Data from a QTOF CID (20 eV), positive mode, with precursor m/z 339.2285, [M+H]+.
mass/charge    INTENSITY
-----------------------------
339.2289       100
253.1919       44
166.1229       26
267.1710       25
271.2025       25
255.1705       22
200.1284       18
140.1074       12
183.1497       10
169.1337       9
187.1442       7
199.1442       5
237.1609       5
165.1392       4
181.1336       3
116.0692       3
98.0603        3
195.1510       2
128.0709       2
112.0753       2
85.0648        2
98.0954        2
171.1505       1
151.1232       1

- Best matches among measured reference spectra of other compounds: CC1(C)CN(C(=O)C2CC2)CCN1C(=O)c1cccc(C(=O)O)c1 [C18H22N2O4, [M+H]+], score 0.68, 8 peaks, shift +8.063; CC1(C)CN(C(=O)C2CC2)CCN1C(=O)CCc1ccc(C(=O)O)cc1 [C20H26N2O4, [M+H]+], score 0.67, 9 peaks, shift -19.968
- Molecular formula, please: C18H30N2O4
- Fragment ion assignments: 271.2025 C14H27N2O3+; 267.1710 C14H23N2O3+; 255.1705 C13H23N2O3+; 253.1919 C14H25N2O2+; 200.1284 C10H18NO3+; 183.1497 C10H19N2O+; 166.1229 C10H16NO+; 140.1074 C8H14NO+
- Elucidated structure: CC1(C)CN(C(=O)C2CC2)CCN1C(=O)CCOC1CCOCC1
